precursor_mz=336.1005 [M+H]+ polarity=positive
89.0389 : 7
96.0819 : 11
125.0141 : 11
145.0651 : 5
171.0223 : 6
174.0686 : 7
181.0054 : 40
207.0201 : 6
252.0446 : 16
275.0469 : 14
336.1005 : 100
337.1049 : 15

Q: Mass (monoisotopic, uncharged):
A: 335.0924
Q: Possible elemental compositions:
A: C10H24Cl2N3O3P (0.0 ppm), C17H18ClNO4 (+2.4 ppm), C9H23Cl2N5O2S (-5.2 ppm), C12H15F6NO3 (-7.1 ppm), C9H19F2N3O6S (-9.1 ppm); 77 CHNOPSFCl formulas within 10 ppm
Q: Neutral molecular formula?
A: C17H18ClNO4
Q: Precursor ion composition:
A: C17H19ClNO4+
Q: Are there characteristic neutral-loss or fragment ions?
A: 125.0141 = chlorobenzyl
Q: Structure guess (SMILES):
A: c12cc(Cl)c(O)cc1oc(=O)cc2CN1CCOCC2(CC2)C1
Q: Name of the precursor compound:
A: 6-chloro-7-hydroxy-4-({5-oxa-8-azaspiro[2.6]nonan-8-yl}methyl)-2H-chromen-2-one
Q: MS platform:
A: Bruker timsTOF Pro 2
Q: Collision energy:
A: stepped 20/40/60 eV
Q: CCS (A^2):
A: 176.2
